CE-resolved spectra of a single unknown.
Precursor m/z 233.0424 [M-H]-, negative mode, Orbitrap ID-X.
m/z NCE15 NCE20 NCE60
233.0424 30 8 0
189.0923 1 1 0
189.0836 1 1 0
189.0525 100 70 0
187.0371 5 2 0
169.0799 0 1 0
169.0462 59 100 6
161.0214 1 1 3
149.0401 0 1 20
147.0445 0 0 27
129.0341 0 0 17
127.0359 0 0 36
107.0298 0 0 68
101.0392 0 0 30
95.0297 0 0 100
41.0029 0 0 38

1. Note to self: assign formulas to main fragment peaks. 189.0525 C9H8F3O-; 169.0462 C9H7F2O-; 149.0401 C9H6FO-; 147.0445 C9H7O2-; 129.0341 C9H5O-; 127.0359 C7H5F2-; 107.0298 C7H4F-; 101.0392 C8H5-
2. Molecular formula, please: C10H9F3O3
3. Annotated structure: CC(O)(C(=O)O)c1cccc(C(F)(F)F)c1
4. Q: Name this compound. 2-hydroxy-2-[3-(trifluoromethyl)phenyl]propanoic acid
